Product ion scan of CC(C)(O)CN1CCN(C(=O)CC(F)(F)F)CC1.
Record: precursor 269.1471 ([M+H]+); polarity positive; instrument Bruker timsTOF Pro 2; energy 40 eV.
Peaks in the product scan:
High (over 30%): 180.064. Mid (5 to 30%): 98.097	111.006	141.140	208.095	251.137. Low (up to 5%): 70.066	81.071	84.069	91.000	140.051	154.048	160.057.
Ion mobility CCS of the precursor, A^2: 157.9
